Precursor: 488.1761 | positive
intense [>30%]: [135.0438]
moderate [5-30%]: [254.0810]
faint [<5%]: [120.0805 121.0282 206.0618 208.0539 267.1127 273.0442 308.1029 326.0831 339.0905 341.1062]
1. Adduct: [M+H]+
2. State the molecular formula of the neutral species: C26H25N5O3S
3. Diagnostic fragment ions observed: 135.0438 = methylenedioxybenzyl or methoxybenzoyl
4. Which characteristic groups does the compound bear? amide; methoxy; thioether; benzene ring
5. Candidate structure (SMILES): c1(SCC(=O)Nc2ccc(C)cc2)nnc(-c2ccc(NC(=O)c3ccccc3OC)cc2)n1C
6. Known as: 2-methoxy-N-[4-(4-methyl-5-{[2-oxo-2-(4-toluidino)ethyl]sulfanyl}-4H-1,2,4-triazol-3-yl)phenyl]benzamide
7. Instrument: Orbitrap ID-X
8. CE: NCE 60%
